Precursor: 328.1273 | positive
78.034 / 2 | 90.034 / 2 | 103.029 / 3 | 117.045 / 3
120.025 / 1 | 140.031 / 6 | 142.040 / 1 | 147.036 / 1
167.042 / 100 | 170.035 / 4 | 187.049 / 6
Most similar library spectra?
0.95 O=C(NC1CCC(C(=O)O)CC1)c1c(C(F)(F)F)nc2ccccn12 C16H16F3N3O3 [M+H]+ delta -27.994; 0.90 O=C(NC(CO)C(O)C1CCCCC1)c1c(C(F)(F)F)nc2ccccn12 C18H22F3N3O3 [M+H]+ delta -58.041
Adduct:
[M+H]+
Formula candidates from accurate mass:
C18H18FN3S (-1.6 ppm), C15H16F3N3O2 (+1.7 ppm), C10H23ClN5O3P (-8.2 ppm); 52 CHNOPSFCl formulas within 10 ppm
What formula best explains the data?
C15H16F3N3O2
Major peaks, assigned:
187.049 C8H6F3N2+; 170.035 C9H4N3O+; 167.042 C8H5F2N2+
Which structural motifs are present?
amide, alcohol, pyridine, imidazole, trifluoromethyl
Resolved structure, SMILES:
O=C(NC1CCC(O)CC1)c1c(C(F)(F)F)nc2ccccn12
Can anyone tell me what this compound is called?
N-[(1r,4r)-4-hydroxycyclohexyl]-2-(trifluoromethyl)imidazo[1,2-a]pyridine-3-carboxamide
Instrument:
Bruker timsTOF Pro 2
Energy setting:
60 eV
Collision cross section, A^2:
173.1
